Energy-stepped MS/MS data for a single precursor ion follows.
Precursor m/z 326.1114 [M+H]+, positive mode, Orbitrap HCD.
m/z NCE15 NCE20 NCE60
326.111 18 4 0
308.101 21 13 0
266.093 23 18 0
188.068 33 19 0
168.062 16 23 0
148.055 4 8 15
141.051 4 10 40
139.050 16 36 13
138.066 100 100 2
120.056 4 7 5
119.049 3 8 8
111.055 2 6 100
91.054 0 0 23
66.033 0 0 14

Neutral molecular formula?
C15H14F3N3O2
Q: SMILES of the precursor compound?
c1nc(C)cnc1C(=O)NC(CO)c1ccccc1C(F)(F)F
